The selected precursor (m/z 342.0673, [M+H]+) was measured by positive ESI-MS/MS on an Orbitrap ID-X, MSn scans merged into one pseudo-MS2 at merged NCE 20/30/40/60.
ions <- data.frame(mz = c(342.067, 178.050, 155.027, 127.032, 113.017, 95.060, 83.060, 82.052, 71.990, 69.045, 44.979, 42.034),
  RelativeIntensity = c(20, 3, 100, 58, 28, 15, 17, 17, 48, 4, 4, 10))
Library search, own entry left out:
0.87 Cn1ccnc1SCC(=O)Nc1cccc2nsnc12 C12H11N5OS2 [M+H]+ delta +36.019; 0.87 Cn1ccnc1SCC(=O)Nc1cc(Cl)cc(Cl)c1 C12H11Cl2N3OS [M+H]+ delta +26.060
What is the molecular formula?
C14H16ClN3O3S
Which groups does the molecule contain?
amide, methoxy, thioether, benzene ring, imidazole, aryl chloride
Structure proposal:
C(Sc1nccn1C)C(=O)Nc1cc(Cl)c(OC)cc1OC
Library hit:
N-(5-chloro-2,4-dimethoxyphenyl)-2-[(1-methyl-1H-imidazol-2-yl)sulfanyl]acetamide
